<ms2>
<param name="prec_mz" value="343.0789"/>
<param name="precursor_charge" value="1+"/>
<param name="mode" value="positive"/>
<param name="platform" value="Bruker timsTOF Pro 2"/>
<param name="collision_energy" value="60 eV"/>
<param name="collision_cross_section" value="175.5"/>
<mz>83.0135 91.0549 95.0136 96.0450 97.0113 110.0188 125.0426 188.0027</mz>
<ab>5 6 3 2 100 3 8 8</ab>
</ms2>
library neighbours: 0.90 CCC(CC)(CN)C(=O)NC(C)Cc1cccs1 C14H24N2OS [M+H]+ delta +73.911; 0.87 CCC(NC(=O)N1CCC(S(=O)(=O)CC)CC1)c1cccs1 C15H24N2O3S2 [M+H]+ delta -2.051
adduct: [M+H]+
formula: C14H18N2O4S2
precursor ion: C14H19N2O4S2+
groups: amide; sulfonamide; furan; thiophene
smiles: CNS(=O)(=O)c1cc(C(=O)N(C)C(C)Cc2cccs2)co1
